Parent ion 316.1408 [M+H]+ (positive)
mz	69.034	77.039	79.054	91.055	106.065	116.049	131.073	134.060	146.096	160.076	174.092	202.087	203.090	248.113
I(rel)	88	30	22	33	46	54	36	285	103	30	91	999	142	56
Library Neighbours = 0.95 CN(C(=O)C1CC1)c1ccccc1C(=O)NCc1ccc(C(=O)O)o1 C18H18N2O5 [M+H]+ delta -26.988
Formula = C15H17N5O3
Fragments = 202.087 C12H12NO2+, 146.096 C10H12N+, 134.060 C8H8NO+
Rdbe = 10
Groups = amide; benzene ring
Smiles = C(=O)(NCc1n[nH]c(=O)[nH]1)c1ccccc1N(C)C(=O)C1CC1
Instrument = Bruker timsTOF Pro 2
Collision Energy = 20/40/60 eV combined
Ccs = 163.3
